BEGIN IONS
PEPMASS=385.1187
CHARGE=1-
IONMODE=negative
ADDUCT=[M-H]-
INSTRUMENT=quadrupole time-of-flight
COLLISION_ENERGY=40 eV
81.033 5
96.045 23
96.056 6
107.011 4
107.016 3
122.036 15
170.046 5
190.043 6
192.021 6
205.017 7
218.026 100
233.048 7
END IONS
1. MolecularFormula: C18H19ClN6O2
2. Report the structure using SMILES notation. Cn1cc(NC(=O)N2CCCC(c3nc(-c4ccc(Cl)cc4)no3)C2)cn1
